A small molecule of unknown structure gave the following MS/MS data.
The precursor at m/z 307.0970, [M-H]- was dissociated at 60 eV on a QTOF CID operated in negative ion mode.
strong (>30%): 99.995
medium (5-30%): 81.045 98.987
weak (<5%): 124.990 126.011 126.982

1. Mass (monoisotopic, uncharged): 308.1040
2. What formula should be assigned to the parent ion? C14H16ClN4O2-
3. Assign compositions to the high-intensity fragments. 99.995 C4H3ClN-, 98.987 C4H2ClN-, 81.045 C4H5N2-
4. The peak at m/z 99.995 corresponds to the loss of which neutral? C10H13N3O2
5. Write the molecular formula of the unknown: C14H17ClN4O2
6. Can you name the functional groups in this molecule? amide, morpholine, pyrazole, aryl chloride
7. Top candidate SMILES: Cc1cnn(CC2CN(C(=O)c3cc(Cl)c[nH]3)CCO2)c1
